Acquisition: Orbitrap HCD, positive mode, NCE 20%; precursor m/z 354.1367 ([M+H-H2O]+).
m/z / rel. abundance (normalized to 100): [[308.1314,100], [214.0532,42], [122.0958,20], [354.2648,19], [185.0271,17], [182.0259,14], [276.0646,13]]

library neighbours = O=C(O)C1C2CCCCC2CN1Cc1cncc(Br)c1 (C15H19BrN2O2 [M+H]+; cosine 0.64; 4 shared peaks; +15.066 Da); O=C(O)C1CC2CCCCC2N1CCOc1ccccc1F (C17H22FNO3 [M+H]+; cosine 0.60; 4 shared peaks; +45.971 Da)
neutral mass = 371.1403
candidate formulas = C17H25NO6S (-0.7 ppm), C15H22ClF4N3O (+3.3 ppm), C10H22FN7O5S (+3.4 ppm); 36 CHNOPSFCl formulas within 5 ppm
formula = C17H25NO6S
precursor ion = C17H24NO5S+
smiles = COCc1cccc(S(=O)(=O)N2CCC(O)(C(C)(C)C(=O)O)CC2)c1
name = 2-{4-hydroxy-1-[3-(methoxymethyl)benzenesulfonyl]piperidin-4-yl}-2-methylpropanoic acid
